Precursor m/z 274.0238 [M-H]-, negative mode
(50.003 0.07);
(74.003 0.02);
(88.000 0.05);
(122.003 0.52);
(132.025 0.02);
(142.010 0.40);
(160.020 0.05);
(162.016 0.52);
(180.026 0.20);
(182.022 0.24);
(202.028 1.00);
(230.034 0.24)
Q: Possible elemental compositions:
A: C8H16ClFNO2PS (-0.4 ppm), C10H5F4N3O2 (-2.6 ppm), C9H6N7O2P (-3.6 ppm); 19 CHNOPSFCl formulas within 5 ppm
Q: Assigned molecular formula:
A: C10H5F4N3O2
Q: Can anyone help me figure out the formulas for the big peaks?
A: 230.034 C9H4F4N3-
Q: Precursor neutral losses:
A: CO2 (carbon dioxide) to 230.034
Q: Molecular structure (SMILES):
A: O=C(O)c1nnn(-c2ccc(F)cc2)c1C(F)(F)F
Q: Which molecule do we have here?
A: 1-(4-fluorophenyl)-5-(trifluoromethyl)-1H-1,2,3-triazole-4-carboxylic acid
Q: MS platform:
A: Orbitrap ID-X
Q: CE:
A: NCE 15/20/60 merged
